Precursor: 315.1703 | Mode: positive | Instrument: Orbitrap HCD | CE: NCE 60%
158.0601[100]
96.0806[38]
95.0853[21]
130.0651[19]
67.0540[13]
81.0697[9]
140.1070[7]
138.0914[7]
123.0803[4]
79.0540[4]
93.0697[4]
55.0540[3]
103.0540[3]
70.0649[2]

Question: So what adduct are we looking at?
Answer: [M+H]+
Question: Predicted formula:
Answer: C18H22N2O3
Question: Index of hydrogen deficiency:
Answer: 9
Question: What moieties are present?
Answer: carboxylic acid; amide; benzene ring; indole; piperidine
Question: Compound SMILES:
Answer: Cc1[nH]c2ccccc2c1C(=O)N1CCCC(CCC(=O)O)C1
